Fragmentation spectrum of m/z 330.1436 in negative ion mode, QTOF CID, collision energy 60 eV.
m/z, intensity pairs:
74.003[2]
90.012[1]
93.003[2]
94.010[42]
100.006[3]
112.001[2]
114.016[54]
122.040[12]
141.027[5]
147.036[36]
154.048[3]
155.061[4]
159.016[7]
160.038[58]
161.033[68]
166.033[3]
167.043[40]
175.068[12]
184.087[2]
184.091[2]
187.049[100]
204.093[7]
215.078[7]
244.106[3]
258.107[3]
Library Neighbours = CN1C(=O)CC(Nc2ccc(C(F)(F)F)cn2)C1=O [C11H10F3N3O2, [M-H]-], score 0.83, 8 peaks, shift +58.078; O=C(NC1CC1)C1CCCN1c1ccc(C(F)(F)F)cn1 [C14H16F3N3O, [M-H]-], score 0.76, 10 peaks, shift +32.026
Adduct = [M-H]-
Formula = C15H20F3N3O2
Groups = amide, methoxy, pyridine, piperidine, trifluoromethyl
Smiles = COCCC(=O)N1CCC(Nc2ccc(C(F)(F)F)cn2)CC1
